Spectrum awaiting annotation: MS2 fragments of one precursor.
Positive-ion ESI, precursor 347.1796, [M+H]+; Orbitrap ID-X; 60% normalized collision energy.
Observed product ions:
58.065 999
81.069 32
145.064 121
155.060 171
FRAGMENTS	81.069 C6H9+, 58.065 C3H8N+
FORMULA	C19H26N2O2S
SMILES	CC1(C)CC(NS(=O)(=O)c2cccc3ccccc23)CC(C)(C)N1
NAME	N-(2,2,6,6-tetramethylpiperidin-4-yl)naphthalene-1-sulfonamide
